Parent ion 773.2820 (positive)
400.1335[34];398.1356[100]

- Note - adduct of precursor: [2M+Na]+
- So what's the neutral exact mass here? 375.1462
- Formula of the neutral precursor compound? C18H22ClN5O2
- MS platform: Bruker timsTOF Pro 2
- Energy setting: 40 eV
- Collision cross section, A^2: 262.6
